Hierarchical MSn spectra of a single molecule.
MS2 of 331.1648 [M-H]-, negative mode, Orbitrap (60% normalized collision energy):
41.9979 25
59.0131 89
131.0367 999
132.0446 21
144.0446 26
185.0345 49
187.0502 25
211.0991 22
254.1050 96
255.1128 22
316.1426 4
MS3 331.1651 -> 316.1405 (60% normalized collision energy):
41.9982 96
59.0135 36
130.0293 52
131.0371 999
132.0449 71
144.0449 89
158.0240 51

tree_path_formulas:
C18H23N2O4- -(CH3)-> C17H20N2O4-
Question: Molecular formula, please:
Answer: C18H24N2O4
Question: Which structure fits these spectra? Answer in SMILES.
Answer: COc1ccc2cc(C(=O)NCC3(OCCO)CCCC3)[nH]c2c1
